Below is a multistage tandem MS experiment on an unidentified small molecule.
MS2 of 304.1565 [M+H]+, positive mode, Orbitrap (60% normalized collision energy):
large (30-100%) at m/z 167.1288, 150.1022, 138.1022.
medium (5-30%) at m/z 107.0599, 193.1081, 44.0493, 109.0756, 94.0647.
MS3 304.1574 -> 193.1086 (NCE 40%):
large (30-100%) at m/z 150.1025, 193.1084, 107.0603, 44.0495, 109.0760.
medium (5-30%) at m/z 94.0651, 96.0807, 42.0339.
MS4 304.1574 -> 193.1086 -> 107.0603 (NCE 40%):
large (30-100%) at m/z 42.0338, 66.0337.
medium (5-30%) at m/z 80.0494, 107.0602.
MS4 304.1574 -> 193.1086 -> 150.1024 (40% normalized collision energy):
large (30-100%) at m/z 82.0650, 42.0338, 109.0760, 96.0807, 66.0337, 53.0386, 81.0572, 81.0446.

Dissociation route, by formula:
C15H19FN5O+ -(C6H6FN)-> C9H13N4O+ -(C3H6N2O)-> C6H7N2+
C15H19FN5O+ -(C6H6FN)-> C9H13N4O+ -(CHNO)-> C8H12N3+
Q: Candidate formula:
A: C15H18FN5O
Q: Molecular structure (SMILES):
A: n1c(N(C)C)cc(C)nc1CNC(=O)Nc1ccccc1F
